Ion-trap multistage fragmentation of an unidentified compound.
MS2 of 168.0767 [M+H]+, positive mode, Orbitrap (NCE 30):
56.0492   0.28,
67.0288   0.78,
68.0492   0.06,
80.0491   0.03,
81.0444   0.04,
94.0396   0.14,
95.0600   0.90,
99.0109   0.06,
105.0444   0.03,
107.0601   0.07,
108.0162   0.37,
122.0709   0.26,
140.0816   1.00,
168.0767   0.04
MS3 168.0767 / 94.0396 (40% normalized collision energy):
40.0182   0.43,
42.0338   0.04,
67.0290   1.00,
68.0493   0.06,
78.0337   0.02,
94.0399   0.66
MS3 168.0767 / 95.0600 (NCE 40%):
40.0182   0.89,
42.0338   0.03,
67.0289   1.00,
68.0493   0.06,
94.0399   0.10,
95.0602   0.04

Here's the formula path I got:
C7H10N3O2+, minus C3H6O2 gives C4H4N3+
So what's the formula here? C7H9N3O2
Putative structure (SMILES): C(C)Nc1cncc(C(=O)O)n1
